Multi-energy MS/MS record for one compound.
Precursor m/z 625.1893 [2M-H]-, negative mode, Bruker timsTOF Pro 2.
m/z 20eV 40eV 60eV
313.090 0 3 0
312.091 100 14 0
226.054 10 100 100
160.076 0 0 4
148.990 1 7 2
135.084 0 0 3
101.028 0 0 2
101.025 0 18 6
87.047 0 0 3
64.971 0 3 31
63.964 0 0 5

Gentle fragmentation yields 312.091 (C14H18NO5S-) as the main ion, while stronger fragmentation makes 226.054 (C10H12NO3S-) the main ion.
Fragments	312.091 C14H18NO5S-; 226.054 C10H12NO3S-; 64.971 HO2S-
Formula	C14H19NO5S
Smiles	COc1ccc2c(c1)CN(S(=O)(=O)CCCC(=O)O)CC2
